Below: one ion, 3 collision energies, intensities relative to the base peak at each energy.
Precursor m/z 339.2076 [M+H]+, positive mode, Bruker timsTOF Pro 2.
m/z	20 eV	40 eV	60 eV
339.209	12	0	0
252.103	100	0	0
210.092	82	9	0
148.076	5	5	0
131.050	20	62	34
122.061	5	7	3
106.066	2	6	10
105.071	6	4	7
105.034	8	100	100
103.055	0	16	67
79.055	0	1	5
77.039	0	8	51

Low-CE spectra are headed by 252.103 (C16H14NO2+); high-CE spectra are headed by 105.034 (C7H5O+).
Propose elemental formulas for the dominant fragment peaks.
252.103 C16H14NO2+, 210.092 C14H12NO+, 131.050 C9H7O+, 105.034 C7H5O+, 103.055 C8H7+, 77.039 C6H5+
Write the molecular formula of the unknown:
C21H26N2O2
Deduced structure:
C(=O)(NC(CC(=O)NC(C)(C)CC)c1ccccc1)c1ccccc1
